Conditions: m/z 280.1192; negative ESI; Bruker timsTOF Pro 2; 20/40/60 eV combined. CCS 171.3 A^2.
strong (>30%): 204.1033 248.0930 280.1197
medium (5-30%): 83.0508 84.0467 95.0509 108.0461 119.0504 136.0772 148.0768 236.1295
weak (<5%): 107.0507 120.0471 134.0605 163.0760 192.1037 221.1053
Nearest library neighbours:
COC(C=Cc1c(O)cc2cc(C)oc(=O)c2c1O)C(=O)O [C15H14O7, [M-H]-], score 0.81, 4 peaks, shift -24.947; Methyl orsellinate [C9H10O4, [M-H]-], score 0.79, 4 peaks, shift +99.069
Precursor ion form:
[M-H]-
Write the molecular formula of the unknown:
C14H19NO5
Parent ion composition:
C14H18NO5-
Major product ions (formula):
248.0930 C13H14NO4-, 236.1295 C13H18NO3-, 204.1033 C12H14NO2-
From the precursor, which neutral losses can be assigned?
CH4O (methanol) to 248.0930, CO2 (carbon dioxide) to 236.1295
Groups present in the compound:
carboxylic acid, amide, methoxy, furan
Resolved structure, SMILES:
CCc1ccc(C(COC)NC(=O)C2CC2C(=O)O)o1
